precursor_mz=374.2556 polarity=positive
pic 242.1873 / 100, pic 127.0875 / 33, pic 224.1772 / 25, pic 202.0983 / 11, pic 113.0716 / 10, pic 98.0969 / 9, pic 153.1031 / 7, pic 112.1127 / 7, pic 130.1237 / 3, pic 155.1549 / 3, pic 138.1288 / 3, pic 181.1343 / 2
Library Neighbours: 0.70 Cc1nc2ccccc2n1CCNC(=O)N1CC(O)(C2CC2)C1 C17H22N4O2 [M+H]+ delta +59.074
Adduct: [M+H]+
Formula: C20H31N5O2
Precursor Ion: C20H32N5O2+
Fragments: 242.1873 C12H24N3O2+, 224.1772 C12H22N3O+, 127.0875 C6H11N2O+
Groups: alcohol; tertiary amine; urea; benzene ring; piperazine; imidazole
Smiles: Cc1nc2ccccc2n1CCNC(=O)N1CCN(CC(C)(C)O)C(C)C1
Instrument: Bruker timsTOF Pro 2
Collision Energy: 40 eV
Ccs: 184.0
